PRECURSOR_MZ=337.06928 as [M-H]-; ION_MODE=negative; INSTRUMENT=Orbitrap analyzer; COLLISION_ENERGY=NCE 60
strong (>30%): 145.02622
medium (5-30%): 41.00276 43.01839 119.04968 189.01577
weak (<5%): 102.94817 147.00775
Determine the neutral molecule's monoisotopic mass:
338.0766
Formula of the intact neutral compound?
C17H13F3O4
Identify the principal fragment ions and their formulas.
119.04968 C8H7O-; 43.01839 C2H3O-; 41.00276 C2HO-
Compound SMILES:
CC(OC(=O)c1ccccc1C(=O)O)c1ccccc1C(F)(F)F
